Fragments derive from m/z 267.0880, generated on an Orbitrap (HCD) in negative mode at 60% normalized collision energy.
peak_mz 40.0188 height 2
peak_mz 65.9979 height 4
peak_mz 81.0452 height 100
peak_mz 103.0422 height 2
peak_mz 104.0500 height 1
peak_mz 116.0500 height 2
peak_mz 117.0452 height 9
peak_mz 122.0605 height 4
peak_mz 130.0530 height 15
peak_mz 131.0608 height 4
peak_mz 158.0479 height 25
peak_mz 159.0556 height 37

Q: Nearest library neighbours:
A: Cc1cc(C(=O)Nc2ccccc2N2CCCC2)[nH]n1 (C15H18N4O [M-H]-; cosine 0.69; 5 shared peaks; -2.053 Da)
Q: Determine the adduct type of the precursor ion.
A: [M-H]-
Q: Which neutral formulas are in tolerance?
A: C9H13ClN8 (+0.4 ppm), C14H20OS2 (-1.0 ppm), C14H12N4O2 (-2.8 ppm), C6H14ClFN8O (-3.9 ppm), C7H17FN6S2 (+4.7 ppm); 10 CHNOPSFCl formulas within 5 ppm
Q: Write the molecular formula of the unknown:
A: C14H12N4O2
Q: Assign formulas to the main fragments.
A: 159.0556 C9H7N2O-; 158.0479 C9H6N2O-; 130.0530 C8H6N2-; 122.0605 C7H8NO-; 81.0452 C4H5N2-
Q: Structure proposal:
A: Cc1[nH]ncc1C(=O)Nc1cccc(-c2cnco2)c1
